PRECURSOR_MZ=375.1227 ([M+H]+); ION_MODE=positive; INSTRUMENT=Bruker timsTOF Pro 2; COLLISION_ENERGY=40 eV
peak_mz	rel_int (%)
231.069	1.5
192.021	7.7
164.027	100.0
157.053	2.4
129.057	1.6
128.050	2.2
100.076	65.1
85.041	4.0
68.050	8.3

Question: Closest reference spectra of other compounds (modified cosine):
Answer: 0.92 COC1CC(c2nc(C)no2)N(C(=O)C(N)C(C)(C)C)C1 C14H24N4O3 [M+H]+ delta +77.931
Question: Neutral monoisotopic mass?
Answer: 374.1146
Question: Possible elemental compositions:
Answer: C15H26Cl2F2N2S (-2.0 ppm), C18H19ClN4O3 (+2.3 ppm), C10H23ClN6O5S (+4.0 ppm), C21H15FN4O2 (-6.6 ppm), C19H22N2O2S2 (+8.4 ppm); 134 CHNOPSFCl formulas within 10 ppm
Question: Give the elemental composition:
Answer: C18H19ClN4O3
Question: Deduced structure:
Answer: COC1CC(c2nnc(C)o2)N(C(=O)Cc2c[nH]c3ccc(Cl)cc23)C1
